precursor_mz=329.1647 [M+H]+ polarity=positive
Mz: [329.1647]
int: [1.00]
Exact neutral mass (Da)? 328.1576. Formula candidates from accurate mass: C22H20N2O (-0.4 ppm), C16H25ClF4 (-2.0 ppm), C10H23F2N6O2P (-4.2 ppm), C11H22F2N4O5 (+4.9 ppm); 22 CHNOPSFCl formulas within 5 ppm. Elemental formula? C22H20N2O. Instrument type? Orbitrap ID-X. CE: NCE 20.
